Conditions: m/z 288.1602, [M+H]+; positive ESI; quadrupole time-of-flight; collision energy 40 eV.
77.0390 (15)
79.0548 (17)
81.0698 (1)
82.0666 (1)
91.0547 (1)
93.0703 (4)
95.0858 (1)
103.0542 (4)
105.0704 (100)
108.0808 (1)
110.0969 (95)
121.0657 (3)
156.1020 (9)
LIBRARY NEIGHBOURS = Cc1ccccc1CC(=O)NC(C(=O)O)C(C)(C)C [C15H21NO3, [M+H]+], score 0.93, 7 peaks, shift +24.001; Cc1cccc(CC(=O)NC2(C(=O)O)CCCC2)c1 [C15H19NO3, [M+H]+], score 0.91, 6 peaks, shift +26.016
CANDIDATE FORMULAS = C9H23ClFN5O2 (+1.7 ppm), C17H21NO3 (+2.7 ppm), C11H22N5O2P (+6.3 ppm); 17 CHNOPSFCl formulas within 10 ppm
FORMULA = C17H21NO3
FRAGMENTS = 156.1020 C8H14NO2+, 110.0969 C7H12N+, 105.0704 C8H9+, 79.0548 C6H7+, 77.0390 C6H5+
DIAGNOSTIC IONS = 77.0390 = phenyl
SMILES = OC(=O)C1N(C(=O)Cc2ccccc2C)CC12CCCC2
